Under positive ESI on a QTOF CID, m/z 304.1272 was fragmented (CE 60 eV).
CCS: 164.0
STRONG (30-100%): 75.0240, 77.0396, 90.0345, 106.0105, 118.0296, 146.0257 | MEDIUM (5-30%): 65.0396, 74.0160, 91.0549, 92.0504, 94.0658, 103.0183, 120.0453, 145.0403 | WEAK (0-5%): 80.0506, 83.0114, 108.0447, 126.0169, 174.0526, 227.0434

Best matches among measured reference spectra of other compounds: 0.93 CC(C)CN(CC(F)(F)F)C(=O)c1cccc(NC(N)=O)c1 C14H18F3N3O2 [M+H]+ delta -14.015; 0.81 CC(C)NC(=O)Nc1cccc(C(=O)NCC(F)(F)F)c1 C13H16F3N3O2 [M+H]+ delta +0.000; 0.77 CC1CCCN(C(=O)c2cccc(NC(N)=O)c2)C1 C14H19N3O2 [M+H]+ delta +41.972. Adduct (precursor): [M+H]+. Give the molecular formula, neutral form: C13H16F3N3O2. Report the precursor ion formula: C13H17F3N3O2+. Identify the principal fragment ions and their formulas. 174.0526 C8H7F3N+, 106.0105 C3H2F2NO+, 103.0183 C7H3O+, 83.0114 C2H2F3+. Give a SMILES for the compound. CCCN(CC(F)(F)F)C(=O)c1cccc(NC(N)=O)c1.
